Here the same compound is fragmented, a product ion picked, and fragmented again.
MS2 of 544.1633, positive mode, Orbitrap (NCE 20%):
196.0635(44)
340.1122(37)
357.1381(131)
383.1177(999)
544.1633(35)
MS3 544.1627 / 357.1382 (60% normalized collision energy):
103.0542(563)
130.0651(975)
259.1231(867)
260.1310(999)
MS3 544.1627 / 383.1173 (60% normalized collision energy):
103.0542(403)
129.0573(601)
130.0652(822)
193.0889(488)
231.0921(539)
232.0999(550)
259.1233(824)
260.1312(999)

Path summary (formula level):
C26H25F3N5O3S+, minus C8H4F3NO gives C18H21N4O2S+
C26H25F3N5O3S+, minus C7H6F3N gives C19H19N4O3S+
ADDUCT	[M+H]+
FORMULA	C26H24F3N5O3S
NAME	PTUPB
SMILES	O=S(N)(=O)c1ccc(-n2nc(CCCNC(=O)Nc3ccc(C(F)(F)F)cc3)cc2-c2ccccc2)cc1
